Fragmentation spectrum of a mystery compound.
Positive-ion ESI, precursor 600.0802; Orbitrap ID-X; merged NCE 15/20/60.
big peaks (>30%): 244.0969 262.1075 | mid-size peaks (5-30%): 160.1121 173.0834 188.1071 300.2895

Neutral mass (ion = [M+H]+): 600.0802 - 1.0073 = 599.0729 Da.
Allowing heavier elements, C27H26BrN3O6S fits at +0.6 ppm (RDBE 16).
Interpretation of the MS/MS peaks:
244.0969 C14H14NO3+, loss of C13H13BrN2O3S
188.1071 C12H14NO+, loss of C15H13BrN2O5S
173.0834 C11H11NO+, loss of C16H16BrN2O5S
160.1121 C11H14N+, loss of C16H13BrN2O6S
Proposed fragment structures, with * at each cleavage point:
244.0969 *C(=O)c1cc2ccc(N(CC)CC)cc2oc1=O
Identified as STAT3-IN-3 (C27H26BrN3O6S); SMILES: CCN(CC)c1ccc2cc(C(=O)N3CCN(C(=O)C4=Cc5c(Br)cccc5S4(=O)=O)CC3)c(=O)oc2c1
